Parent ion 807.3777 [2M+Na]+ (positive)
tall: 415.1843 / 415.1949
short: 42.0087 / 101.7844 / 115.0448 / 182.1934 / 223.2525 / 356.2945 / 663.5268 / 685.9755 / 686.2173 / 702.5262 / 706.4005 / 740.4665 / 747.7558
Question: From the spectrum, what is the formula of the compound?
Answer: C21H24N6O2
Question: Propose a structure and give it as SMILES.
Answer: n1cnc(N)c2ncn(C(C)C(=O)N3CCC4(CCc5ccccc5O4)CC3)c12
Question: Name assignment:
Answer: 2-(6-amino-9H-purin-9-yl)-1-{3,4-dihydrospiro[1-benzopyran-2,4'-piperidin]-1'-yl}propan-1-one
Question: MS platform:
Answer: Bruker timsTOF Pro 2
Question: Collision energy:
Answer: 40 eV
Question: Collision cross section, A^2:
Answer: 282.3
